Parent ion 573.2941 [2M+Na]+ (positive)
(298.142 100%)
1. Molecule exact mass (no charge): 275.1521
2. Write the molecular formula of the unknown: C16H21NO3
3. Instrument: Bruker timsTOF Pro 2
4. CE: 40 eV
5. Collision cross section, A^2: 235.1
